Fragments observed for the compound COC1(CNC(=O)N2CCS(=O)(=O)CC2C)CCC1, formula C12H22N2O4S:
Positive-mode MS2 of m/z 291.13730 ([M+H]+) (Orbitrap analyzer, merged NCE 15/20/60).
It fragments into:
291.13745 / 0.23 <C12H23N2O4S+>; 259.11103 / 1.00 <C11H19N2O3S+>; 196.09024 / 0.02; 176.03766 / 0.05 <C6H10NO3S+>; 150.05824 / 0.81 <C5H12NO2S+>; 142.08616 / 0.21 <C7H12NO2+>; 110.05996 / 0.07 <C6H8NO+>; 107.01589 / 0.05 <C3H7O2S+>; 105.00024 / 0.02 <C3H5O2S+>; 82.06490 / 0.02 <C5H8N+>; 78.98451 / 0.04 <CH3O2S+>; 76.03917 / 0.09; 71.07265 / 0.08 <C4H9N+>; 70.06484 / 0.45 <C4H8N+>; 68.04919 / 0.03 <C4H6N+>; 67.05402 / 0.13 <C5H7+>; 56.04924 / 0.07 <C3H6N+>; 42.03368 / 0.05 <C2H4N+>; 41.03843 / 0.07 <C3H5+>
